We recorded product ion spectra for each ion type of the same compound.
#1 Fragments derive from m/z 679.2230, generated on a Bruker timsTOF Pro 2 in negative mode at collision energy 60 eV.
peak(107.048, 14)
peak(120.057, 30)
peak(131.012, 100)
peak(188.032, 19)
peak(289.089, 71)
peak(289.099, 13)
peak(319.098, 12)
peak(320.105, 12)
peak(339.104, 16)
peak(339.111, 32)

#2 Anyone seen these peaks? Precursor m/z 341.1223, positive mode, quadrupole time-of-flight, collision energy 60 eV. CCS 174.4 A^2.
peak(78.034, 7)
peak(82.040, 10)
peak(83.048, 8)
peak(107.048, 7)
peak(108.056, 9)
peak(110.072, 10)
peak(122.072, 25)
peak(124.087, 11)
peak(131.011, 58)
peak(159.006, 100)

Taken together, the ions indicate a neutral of 340.1151 from 679.2230 as [2M-H]-, 340.1150 from 341.1223 as [M+H]+.
Molecular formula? C15H15F3N4O2. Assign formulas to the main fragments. from the [M+H]+ precursor, 159.006 C7H2F3O+; 131.011 C6H2F3+; 124.087 C6H10N3+; 108.056 C5H6N3+; 82.040 C3H4N3+. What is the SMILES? CN(CC1OCCC1c1ncn[nH]1)C(=O)c1cc(F)c(F)cc1F.
